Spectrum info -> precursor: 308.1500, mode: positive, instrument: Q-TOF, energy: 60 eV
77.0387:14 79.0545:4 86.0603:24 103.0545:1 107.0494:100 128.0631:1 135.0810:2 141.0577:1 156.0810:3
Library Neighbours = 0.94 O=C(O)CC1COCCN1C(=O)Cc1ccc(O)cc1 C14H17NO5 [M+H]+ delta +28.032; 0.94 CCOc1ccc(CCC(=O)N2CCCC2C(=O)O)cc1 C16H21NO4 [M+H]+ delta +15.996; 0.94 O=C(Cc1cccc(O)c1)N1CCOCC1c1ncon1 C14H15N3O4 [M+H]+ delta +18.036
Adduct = [M+H]+
Formula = C16H21NO5
Diagnostic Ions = 107.0494 = hydroxybenzyl, 77.0387 = phenyl
Smiles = CCOc1ccc(CCC(=O)N2CCOCC2C(=O)O)cc1
